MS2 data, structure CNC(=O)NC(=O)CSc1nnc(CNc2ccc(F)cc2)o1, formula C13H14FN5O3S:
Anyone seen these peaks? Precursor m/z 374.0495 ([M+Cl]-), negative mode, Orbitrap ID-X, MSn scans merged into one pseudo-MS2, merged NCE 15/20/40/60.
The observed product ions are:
<pre>
• 41.014/13
• 41.998/13
• 57.976/66
• 110.041/6
• 114.997/100
• 130.008/17
• 207.068/9
• 281.051/73
</pre>
